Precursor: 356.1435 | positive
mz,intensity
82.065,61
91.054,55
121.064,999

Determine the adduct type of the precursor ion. [M+H]+
Elemental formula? C19H21N3O2S
Label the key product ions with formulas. 121.064 C8H9O+; 91.054 C7H7+; 82.065 C5H8N+
Tentative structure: COc1cccc(CN2CCC(c3nnc(-c4ccsc4)o3)CC2)c1
Instrument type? Orbitrap ID-X
Which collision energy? NCE 45
